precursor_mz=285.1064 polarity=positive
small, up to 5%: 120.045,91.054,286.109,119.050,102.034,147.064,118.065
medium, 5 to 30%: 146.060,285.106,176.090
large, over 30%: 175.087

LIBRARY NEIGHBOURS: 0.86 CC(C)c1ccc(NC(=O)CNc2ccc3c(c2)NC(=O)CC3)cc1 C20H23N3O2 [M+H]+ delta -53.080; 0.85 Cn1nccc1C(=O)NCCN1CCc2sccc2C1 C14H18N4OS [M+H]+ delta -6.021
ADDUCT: [M+H]+
FORMULA: C16H16N2OS
FRAGMENTS: 175.087 C10H11N2O+, 146.060 C9H8NO+, 120.045 C7H6NO+, 91.054 C7H7+
SMILES: N#Cc1ccccc1OCCN1CCc2sccc2C1
INSTRUMENT: Bruker timsTOF Pro 2
COLLISION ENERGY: 20/40/60 eV combined
CCS: 162.5
